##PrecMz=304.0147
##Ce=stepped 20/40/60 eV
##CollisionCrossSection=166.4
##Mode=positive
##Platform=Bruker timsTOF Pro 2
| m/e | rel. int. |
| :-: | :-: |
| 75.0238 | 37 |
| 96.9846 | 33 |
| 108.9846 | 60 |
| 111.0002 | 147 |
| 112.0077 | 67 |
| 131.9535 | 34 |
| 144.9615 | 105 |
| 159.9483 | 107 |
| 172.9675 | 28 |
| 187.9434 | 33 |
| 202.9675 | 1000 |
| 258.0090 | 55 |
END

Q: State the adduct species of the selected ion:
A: [M+H]+
Q: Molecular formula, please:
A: C12H11Cl2NO4
Q: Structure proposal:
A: COc1c(Cl)cc(C(=O)NC2(C(=O)O)CC2)cc1Cl
